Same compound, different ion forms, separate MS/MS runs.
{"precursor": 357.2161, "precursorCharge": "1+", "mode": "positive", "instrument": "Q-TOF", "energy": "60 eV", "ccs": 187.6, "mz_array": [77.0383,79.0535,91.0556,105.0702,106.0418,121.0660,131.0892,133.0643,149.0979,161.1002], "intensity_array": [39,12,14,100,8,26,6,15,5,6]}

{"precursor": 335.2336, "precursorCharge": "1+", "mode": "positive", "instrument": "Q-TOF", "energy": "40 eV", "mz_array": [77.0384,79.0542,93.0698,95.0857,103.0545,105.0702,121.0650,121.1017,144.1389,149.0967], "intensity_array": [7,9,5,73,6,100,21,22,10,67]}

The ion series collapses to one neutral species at 334.2269 from 357.2161 as [M+Na]+; 334.2263 from 335.2336 as [M+H]+.
1. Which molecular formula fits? C19H30N2O3
2. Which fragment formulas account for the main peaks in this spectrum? from the [M+H]+ precursor, 149.0967 C10H13O+; 121.1017 C9H13+; 121.0650 C8H9O+; 105.0702 C8H9+; 95.0857 C7H11+
3. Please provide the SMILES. CCOc1cc(C)ccc1CNC(=O)N(C)C1CCC(CO)CC1
4. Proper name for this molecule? 3-[(2-ethoxy-4-methylphenyl)methyl]-1-[4-(hydroxymethyl)cyclohexyl]-1-methylurea
